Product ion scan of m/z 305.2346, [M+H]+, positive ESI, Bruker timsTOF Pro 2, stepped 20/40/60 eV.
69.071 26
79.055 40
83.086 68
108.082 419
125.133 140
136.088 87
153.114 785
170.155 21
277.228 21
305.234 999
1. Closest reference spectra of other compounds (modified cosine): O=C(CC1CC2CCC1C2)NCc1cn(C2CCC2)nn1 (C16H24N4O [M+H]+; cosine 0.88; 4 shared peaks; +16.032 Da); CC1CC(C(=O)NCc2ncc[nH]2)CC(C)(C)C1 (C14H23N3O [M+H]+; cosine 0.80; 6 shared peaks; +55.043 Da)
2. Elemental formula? C17H28N4O
3. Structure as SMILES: CC1CC(C(=O)NCc2cn(C3CCC3)nn2)CC(C)(C)C1
4. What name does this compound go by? N-[(1-cyclobutyl-1H-1,2,3-triazol-4-yl)methyl]-3,3,5-trimethylcyclohexane-1-carboxamide
